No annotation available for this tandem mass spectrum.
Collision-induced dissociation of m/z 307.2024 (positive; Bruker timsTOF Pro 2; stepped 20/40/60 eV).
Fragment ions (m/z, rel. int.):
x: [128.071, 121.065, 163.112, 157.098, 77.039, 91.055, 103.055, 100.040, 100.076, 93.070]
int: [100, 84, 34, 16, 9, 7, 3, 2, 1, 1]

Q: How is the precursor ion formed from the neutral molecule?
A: [M+H]+
Q: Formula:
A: C17H26N2O3
Q: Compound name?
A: 3-methyl-1-[(2-methyl-4-propoxyphenyl)methyl]-3-(oxolan-3-yl)urea
Q: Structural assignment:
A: CCCOc1ccc(CNC(=O)N(C)C2CCOC2)c(C)c1
